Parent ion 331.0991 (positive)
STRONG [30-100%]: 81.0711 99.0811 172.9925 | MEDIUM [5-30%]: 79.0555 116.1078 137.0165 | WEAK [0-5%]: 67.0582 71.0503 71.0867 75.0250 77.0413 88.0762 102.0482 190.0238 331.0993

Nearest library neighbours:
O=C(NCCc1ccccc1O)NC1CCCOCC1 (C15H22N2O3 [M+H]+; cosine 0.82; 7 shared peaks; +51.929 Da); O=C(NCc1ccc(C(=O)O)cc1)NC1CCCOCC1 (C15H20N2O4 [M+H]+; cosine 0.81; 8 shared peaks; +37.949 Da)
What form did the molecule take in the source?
[M+H]+
What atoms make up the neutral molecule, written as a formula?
C15H20Cl2N2O2
Assign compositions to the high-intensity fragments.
172.9925 C8H7Cl2+, 137.0165 C8H6Cl+, 116.1078 C6H14NO+, 99.0811 C6H11O+, 81.0711 C6H9+, 79.0555 C6H7+, 71.0867 C5H11+, 71.0503 C4H7O+
Identify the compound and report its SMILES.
O=C(NCCc1cc(Cl)cc(Cl)c1)NC1CCCOCC1
Can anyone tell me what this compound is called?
3-[2-(3,5-dichlorophenyl)ethyl]-1-(oxepan-4-yl)urea
Instrument:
Bruker timsTOF Pro 2
Which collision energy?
40 eV
